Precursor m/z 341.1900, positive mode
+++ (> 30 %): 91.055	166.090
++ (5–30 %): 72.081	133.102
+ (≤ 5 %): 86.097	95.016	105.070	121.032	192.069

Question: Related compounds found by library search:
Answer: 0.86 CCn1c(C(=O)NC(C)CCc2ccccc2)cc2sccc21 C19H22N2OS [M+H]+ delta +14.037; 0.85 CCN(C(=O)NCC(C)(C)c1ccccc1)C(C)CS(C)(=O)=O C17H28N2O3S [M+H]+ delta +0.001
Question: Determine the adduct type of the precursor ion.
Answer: [M+H]+
Question: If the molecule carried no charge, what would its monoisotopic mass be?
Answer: 340.1821
Question: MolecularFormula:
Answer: C17H28N2O3S
Question: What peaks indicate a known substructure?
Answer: 91.055 = benzyl/tropylium
Question: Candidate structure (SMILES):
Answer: CCN(C(=O)NC(c1ccccc1)C(C)C)C(C)CS(C)(=O)=O
Question: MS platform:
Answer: Bruker timsTOF Pro 2
Question: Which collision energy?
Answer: 20/40/60 eV combined
Question: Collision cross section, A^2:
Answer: 177.5
